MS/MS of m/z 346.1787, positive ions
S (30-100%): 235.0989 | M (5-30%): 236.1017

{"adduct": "[M+H]+", "formula": "C19H19N7", "groups": "nitrile; benzene ring; pyridine; imidazole", "smiles": "C(#N)c1c(C)cc(NCCc2nncn2CC)n2c1nc1ccccc12", "instrument": "Bruker timsTOF Pro 2", "collision_energy": "40 eV", "ccs": "186.6"}
